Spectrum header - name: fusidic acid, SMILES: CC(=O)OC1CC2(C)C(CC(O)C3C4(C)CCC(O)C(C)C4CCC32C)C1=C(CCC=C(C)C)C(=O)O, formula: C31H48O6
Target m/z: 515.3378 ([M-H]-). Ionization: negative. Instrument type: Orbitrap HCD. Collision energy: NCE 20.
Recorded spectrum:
MZ: 59.0136 | int: 942
MZ: 109.0657 | int: 61
MZ: 189.1645 | int: 70
MZ: 221.1539 | int: 921
MZ: 313.2161 | int: 46
MZ: 393.3151 | int: 713
MZ: 411.3259 | int: 89
MZ: 425.3034 | int: 97
MZ: 455.3147 | int: 1000
MZ: 471.3461 | int: 339
MZ: 473.3255 | int: 263
MZ: 515.3354 | int: 846
